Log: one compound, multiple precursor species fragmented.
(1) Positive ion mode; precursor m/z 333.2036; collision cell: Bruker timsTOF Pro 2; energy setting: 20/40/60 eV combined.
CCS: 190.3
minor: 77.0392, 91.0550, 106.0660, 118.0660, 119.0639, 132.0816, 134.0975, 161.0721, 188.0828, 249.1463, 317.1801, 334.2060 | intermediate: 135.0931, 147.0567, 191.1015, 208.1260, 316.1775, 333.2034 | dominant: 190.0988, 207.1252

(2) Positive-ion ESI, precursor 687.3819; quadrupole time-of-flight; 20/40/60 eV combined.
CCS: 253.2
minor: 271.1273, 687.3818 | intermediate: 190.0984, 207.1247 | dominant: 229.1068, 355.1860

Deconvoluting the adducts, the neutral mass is 332.1963 from 333.2036 as [M+H]+; 332.1963 from 687.3819 as [2M+Na]+.
FORMULA: C16H24N6O2
FRAGMENTS: from the [2M+Na]+ precursor, 355.1860 C16H24N6NaO2+, 229.1068 C10H14N4NaO+, 207.1247 C10H15N4O+, 190.0984 C10H12N3O+
SMILES: CCCCc1nc(CN2CCCC(c3cc(C(N)=O)[nH]n3)C2)no1
